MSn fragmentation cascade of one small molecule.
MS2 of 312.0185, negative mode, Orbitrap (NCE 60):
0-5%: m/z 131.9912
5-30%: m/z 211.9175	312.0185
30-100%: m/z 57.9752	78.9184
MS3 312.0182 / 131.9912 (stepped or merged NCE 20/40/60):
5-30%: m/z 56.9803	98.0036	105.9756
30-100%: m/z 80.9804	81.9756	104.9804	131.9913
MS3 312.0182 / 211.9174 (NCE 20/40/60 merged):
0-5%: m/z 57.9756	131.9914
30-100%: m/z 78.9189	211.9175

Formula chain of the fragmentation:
C12H15BrN3S-, minus C5H13BrN2 gives C7H2NS-
C12H15BrN3S-, minus C5H12N2 gives C7H3BrNS-
1. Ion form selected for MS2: [M-H]-
2. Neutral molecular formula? C12H16BrN3S
3. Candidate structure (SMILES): CN1CCN(C(=S)Nc2ccc(Br)cc2)CC1
